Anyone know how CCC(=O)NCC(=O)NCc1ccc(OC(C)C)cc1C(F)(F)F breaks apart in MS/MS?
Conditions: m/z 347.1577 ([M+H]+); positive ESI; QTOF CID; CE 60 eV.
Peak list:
175.037(1000)(C8H6F3O+) 127.036(178) 125.040(146)
CCS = 185.4
